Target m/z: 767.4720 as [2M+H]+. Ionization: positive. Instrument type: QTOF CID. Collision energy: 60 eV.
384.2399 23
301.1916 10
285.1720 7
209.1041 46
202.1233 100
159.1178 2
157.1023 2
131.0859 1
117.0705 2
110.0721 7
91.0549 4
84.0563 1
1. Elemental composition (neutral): C21H29N5O2
2. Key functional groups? methoxy, urea, benzene ring, piperidine, pyrrolidine
3. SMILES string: COC1CC(c2nncn2C)N(C(=O)N2CCC(Cc3ccccc3)CC2)C1
